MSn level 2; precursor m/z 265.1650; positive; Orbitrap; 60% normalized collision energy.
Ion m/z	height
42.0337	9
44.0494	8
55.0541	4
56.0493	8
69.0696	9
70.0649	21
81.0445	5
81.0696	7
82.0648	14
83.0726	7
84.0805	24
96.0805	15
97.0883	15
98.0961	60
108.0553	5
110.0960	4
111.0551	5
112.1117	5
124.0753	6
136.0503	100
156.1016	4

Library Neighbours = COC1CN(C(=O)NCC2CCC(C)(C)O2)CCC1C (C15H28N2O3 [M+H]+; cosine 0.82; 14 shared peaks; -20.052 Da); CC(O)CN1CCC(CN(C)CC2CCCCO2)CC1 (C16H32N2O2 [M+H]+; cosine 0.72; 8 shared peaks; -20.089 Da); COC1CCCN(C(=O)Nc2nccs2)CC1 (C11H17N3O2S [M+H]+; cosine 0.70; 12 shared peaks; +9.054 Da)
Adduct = [M+H]+
Neutral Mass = 264.1586
Candidate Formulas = C8H21ClN8 (-0.2 ppm), C13H28OS2 (-1.6 ppm), C12H24O6 (+1.6 ppm), C13H20N4O2 (-3.4 ppm)
Formula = C13H20N4O2
Precursor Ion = C13H21N4O2+
Smiles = C1CCC(C)(OC)CN1C(=O)Nc1ccnnc1C
